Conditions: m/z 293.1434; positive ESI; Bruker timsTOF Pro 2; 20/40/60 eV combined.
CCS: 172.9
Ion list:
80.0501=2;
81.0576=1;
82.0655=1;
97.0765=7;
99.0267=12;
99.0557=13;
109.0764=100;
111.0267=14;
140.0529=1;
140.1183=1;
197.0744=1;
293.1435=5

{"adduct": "[M+H]+", "formula": "C14H20N4OS", "rdbe": "7", "groups": "urea, thiophene, pyrazole", "smiles": "Cc1csc(CNC(=O)N(C)Cc2cnn(C)c2C)c1"}
